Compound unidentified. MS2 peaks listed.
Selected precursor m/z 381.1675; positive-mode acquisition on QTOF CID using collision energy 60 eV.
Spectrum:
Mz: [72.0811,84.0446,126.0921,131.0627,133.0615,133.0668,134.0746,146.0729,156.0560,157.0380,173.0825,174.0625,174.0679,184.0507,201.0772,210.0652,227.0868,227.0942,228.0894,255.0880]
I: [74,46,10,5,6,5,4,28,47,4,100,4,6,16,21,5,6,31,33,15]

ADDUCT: [M+H]+
NEUTRAL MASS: 380.1597
PRECURSOR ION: C19H21N6O3+
FRAGMENTS: 228.0894 C11H10N5O+, 126.0921 C7H12NO+, 84.0446 C4H6NO+, 72.0811 C4H10N+
FORMULA: C19H20N6O3
RDBE: 13
GROUPS: amide; lactam; benzene ring; pyrazole; pyrimidine
SMILES: CCCN1CC(C(=O)Nc2ccc(-n3ncc4c(=O)[nH]cnc43)cc2)CC1=O
